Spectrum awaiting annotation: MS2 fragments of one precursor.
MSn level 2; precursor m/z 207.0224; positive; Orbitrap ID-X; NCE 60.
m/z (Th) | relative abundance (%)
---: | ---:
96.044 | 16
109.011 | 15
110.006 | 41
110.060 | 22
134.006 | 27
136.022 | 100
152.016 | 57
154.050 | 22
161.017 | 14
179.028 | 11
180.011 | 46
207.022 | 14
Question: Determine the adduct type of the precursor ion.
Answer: [M+H]+
Question: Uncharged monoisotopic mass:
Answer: 206.0150
Question: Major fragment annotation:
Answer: 179.028 C8H7N2OS+, 161.017 C8H5N2S+, 96.044 C5H6NO+
Question: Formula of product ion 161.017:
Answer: C8H5N2S+
Question: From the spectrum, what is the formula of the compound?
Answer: C9H6N2O2S
Question: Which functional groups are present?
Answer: carboxylic acid, pyridine, thiazole
Question: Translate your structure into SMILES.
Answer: c1nc(-c2ccc(C(=O)O)cn2)cs1
